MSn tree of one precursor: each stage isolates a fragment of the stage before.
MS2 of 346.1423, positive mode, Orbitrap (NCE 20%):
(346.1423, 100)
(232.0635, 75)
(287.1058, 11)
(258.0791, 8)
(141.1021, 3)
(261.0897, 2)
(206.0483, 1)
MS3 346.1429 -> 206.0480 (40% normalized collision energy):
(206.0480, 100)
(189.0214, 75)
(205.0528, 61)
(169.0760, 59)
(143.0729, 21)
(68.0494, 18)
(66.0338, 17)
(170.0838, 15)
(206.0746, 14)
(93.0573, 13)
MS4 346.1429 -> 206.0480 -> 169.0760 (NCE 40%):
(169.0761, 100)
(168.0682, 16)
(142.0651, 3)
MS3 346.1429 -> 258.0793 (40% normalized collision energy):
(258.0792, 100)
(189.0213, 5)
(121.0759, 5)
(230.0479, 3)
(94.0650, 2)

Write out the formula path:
C17H21ClN5O+ -(C7H12N2O)-> C10H9ClN3+
C17H21ClN5O+ -(C3H8N2O)-> C14H13ClN3+
What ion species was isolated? [M+H]+. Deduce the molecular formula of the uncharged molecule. C17H20ClN5O. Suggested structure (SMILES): c1(-c2ccccc2Cl)ccc(N2CCN(CC(=O)NC)CC2)nn1.
